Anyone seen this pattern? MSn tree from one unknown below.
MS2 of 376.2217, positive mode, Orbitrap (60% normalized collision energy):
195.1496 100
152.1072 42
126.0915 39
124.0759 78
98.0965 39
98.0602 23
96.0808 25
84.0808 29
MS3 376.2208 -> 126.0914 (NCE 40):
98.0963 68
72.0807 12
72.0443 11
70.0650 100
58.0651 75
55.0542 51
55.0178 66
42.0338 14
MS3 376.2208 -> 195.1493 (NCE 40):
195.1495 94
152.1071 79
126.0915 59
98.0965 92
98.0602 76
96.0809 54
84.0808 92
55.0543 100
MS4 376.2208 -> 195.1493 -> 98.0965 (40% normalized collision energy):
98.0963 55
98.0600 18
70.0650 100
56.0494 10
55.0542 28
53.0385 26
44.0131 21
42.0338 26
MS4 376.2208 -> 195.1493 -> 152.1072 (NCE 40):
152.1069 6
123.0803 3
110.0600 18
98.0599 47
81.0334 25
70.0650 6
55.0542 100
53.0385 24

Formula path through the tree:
C18H29F3N3O2+ -(C11H17F3N2O)-> C7H12NO+
C18H29F3N3O2+ -(C7H10F3NO)-> C11H19N2O+ -(C5H7NO)-> C6H12N+
C18H29F3N3O2+ -(C7H10F3NO)-> C11H19N2O+ -(C2H5N)-> C9H14NO+
Ionization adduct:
[M+H]+
Q: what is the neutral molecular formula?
C18H28F3N3O2
What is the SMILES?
O=C(NCC1CC1)C1CCCN(CC(=O)N2CCCC(C(F)(F)F)C2)C1
